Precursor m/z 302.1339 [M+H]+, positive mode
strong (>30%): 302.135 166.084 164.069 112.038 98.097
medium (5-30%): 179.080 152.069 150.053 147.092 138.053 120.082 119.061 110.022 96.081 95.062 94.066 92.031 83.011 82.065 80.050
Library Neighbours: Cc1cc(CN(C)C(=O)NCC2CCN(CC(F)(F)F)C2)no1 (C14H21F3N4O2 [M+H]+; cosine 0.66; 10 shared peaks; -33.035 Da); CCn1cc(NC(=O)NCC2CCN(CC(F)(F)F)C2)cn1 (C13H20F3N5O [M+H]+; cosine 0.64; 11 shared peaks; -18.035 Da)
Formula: C11H14F3N7
Fragments: 166.084 C7H11F3N+, 164.069 C7H9F3N+, 112.038 C3H5F3N+, 110.022 C3H3F3N+, 98.097 C6H12N+
Name: N-{[1-(2,2,2-trifluoroethyl)pyrrolidin-3-yl]methyl}-[1,2,3,4]tetrazolo[1,5-b]pyridazin-6-amine
Smiles: FC(F)(F)CN1CCC(CNc2ccc3nnnn3n2)C1
Instrument: Bruker timsTOF Pro 2
Collision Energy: 20/40/60 eV combined
Ccs: 160.1
